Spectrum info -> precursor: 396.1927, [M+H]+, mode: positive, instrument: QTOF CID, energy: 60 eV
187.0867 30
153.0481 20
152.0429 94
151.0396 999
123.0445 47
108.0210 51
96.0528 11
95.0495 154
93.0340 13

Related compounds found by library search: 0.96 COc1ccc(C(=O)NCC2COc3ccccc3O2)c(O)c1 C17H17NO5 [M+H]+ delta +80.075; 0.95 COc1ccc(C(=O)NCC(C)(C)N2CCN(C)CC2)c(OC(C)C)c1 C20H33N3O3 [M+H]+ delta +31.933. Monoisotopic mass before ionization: 395.1845. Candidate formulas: C14H27ClFN7O3 (+1.6 ppm), C22H25N3O4 (+2.3 ppm), C14H29N5O6S (+4.0 ppm), C25H27ClFN (+9.7 ppm); 81 CHNOPSFCl formulas within 10 ppm. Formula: C22H25N3O4. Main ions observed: 151.0396 C8H7O3+; 123.0445 C7H7O2+; 95.0495 C6H7O+. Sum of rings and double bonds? 12. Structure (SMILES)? COc1ccc(C(=O)NC(C)Cn2ncc3ccccc3c2=O)c(OC(C)C)c1. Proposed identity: 4-methoxy-N-[1-(1-oxo-1,2-dihydrophthalazin-2-yl)propan-2-yl]-2-(propan-2-yloxy)benzamide.
